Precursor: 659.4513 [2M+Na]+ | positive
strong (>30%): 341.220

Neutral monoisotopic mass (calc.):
318.2307
Best-fit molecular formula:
C19H30N2O2
MS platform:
Bruker timsTOF Pro 2
CE:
40 eV
CCS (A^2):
255.6
